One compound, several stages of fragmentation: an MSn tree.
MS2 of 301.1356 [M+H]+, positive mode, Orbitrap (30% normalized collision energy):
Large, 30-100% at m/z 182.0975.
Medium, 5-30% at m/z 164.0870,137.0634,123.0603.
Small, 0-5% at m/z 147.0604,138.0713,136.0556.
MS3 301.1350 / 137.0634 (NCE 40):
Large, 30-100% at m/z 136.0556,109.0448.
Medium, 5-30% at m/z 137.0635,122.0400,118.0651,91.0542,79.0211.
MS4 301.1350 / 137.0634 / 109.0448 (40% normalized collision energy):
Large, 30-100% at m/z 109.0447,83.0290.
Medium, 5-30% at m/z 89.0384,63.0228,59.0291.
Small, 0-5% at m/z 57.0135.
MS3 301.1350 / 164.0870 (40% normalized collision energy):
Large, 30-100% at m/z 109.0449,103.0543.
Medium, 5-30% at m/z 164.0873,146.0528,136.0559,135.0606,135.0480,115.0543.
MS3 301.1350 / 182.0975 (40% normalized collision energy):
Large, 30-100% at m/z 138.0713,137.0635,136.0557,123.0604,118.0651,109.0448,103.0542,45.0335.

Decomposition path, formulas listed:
C17H18FN2O2+, minus C9H10NO2 gives C8H8FN+, minus CH2N gives C7H6F+
C17H18FN2O2+, minus C7H7NO2 gives C10H11FN+
C17H18FN2O2+, minus C7H5NO gives C10H13FNO+
formula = C17H17FN2O2
smiles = O=C(Nc1ccccc1)N1CCOC(c2ccc(F)cc2)C1
